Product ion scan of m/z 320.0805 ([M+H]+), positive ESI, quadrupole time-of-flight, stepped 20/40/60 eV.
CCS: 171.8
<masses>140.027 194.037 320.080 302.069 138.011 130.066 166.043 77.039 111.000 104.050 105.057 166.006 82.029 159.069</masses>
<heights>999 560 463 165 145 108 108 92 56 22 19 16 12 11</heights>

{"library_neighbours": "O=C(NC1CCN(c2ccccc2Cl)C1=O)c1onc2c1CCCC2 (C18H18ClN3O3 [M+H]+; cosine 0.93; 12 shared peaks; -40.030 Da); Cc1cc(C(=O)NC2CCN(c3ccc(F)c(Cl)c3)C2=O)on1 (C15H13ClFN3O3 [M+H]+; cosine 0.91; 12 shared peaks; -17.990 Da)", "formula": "C15H14ClN3O3", "neutral_losses": "H2O (water) to 302.069", "diagnostic_ions": "77.039 = phenyl", "rdbe": "10", "groups": "amide, lactam, benzene ring, aryl chloride", "name": "N-[1-(2-chlorophenyl)-2-oxopyrrolidin-3-yl]-3-methyl-1,2-oxazole-5-carboxamide", "smiles": "c1(C(=O)NC2CCN(c3ccccc3Cl)C2=O)cc(C)no1"}
